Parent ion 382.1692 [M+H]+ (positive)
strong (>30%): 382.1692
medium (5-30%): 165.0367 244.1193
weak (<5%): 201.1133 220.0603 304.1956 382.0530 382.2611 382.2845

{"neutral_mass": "381.1623", "candidate_formulas": "C16H28FNO6S (-0.6 ppm), C20H23N5OS (-1.1 ppm), C16H29Cl2F4N (+1.6 ppm), C21H24N3O2P (+3.4 ppm), C17H30ClFNO3P (-4.4 ppm); 39 CHNOPSFCl formulas within 5 ppm", "formula": "C20H23N5OS", "fragments": "244.1193 C12H14N5O+, 165.0367 C9H9OS+", "rdbe": "12", "smiles": "O=C(NC1CCN(c2nnc3ccccn23)CC1)c1cc2c(s1)CCCC2", "name": "N-(1-{[1,2,4]TRIAZOLO[4,3-A]PYRIDIN-3-YL}PIPERIDIN-4-YL)-4,5,6,7-TETRAHYDRO-1-BENZOTHIOPHENE-2-CARBOXAMIDE", "instrument": "Orbitrap ID-X", "collision_energy": "NCE 20%"}
